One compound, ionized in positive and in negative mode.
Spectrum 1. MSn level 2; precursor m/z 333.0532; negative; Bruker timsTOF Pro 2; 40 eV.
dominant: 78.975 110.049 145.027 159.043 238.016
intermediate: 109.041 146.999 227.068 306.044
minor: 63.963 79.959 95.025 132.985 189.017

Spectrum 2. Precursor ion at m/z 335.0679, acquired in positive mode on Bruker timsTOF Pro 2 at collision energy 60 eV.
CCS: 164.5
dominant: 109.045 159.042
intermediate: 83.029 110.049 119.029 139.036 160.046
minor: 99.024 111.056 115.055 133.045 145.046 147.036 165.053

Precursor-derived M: 334.0605 from 333.0532 as [M-H]-; 334.0606 from 335.0679 as [M+H]+.
- Neutral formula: C13H13F3N2O3S
- Exercise: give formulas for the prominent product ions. from the [M-H]- precursor, 238.016 C8H7F3NO2S-, 159.043 C8H6F3-, 145.027 C7H4F3-, 109.041 C5H5N2O-
- Please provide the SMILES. Cc1noc(NS(=O)(=O)Cc2cccc(C(F)(F)F)c2)c1C
